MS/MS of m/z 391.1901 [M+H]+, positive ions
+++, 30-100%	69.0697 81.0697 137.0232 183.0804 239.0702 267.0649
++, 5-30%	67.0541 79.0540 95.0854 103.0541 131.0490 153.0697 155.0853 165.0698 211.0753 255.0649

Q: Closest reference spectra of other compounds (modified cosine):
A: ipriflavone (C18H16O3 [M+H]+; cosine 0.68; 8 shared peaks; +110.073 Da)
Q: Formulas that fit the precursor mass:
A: C25H26O4 (-0.7 ppm), C15H30ClF3N4S (-0.9 ppm), C20H35ClOS2 (+2.7 ppm), C26H22N4 (-4.2 ppm), C19H31ClO6 (+4.9 ppm); 50 CHNOPSFCl formulas within 5 ppm
Q: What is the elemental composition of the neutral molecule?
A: C25H26O4
Q: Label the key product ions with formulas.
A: 267.0649 C16H11O4+; 239.0702 C15H11O3+; 69.0697 C5H9+
Q: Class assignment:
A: Isoflavonoids / Isoflav-2-enes
Q: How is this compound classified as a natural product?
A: Shikimates and Phenylpropanoids / Isoflavonoids / Isoflavones
Q: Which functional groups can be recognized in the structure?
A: phenol; benzene ring; prenyl
Q: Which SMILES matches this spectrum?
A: CC(C)=CCCC(C)=CCc1cc(-c2coc3cc(O)ccc3c2=O)ccc1O
Q: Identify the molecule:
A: Corylifol A
Q: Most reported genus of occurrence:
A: Cullen
Q: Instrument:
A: Orbitrap ID-X
Q: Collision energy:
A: NCE 60
